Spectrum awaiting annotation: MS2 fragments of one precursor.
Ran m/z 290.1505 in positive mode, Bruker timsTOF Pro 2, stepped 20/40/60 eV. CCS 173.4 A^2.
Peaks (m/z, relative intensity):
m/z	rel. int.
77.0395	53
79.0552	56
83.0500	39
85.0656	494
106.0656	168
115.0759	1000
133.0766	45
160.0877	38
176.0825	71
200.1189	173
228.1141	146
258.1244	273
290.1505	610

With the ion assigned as [M+H]+, the free molecule has mass 290.1505 - 1.0073 = 289.1432.
10 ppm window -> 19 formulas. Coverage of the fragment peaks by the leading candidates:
C12H20FN3O4 -1.9 ppm, 87%
C15H19N3O3 +2.0 ppm, 100%
C9H20N7O2P +5.6 ppm, 96%
C8H16FN9O2 +7.3 ppm, 100%
Coverage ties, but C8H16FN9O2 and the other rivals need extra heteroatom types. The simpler C15H19N3O3 is right (+2.0 ppm; RDBE 8).
Which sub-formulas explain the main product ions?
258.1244 C14H16N3O2+, loss of methanol (CH4O)
228.1141 C13H14N3O+, loss of C2H6O2
200.1189 C12H14N3+, loss of C3H6O3
176.0825 C9H10N3O+, loss of C6H10O2
115.0759 C6H11O2+, loss of C9H9N3O
106.0656 C7H8N+, loss of C8H12N2O3
85.0656 C5H9O+, loss of C10H11N3O2
79.0552 C6H7+, loss of C9H13N3O3
77.0395 C6H5+, loss of C9H15N3O3
Conclusion: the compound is CCc1ccnc(-c2noc(C3(OC)CCOCC3)n2)c1, formula C15H19N3O3.
